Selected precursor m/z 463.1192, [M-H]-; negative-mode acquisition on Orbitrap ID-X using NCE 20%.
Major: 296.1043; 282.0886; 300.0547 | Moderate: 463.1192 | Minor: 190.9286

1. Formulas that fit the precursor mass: C24H23F3O4S (-0.9 ppm), C22H26ClFN4S2 (-1.4 ppm), C24H21ClN4O4 (+2.9 ppm), C21H23F2N4O2PS (+3.7 ppm), C21H31Cl2O5P (-4.6 ppm); 177 CHNOPSFCl formulas within 5 ppm
2. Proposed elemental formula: C24H21ClN4O4
3. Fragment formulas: 296.1043 C16H14N3O3-; 282.0886 C15H12N3O3-
4. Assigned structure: n1(Cc2ccc(OC)cc2)c(=O)c2ncccc2n(CC(=O)NCc2ccccc2Cl)c1=O
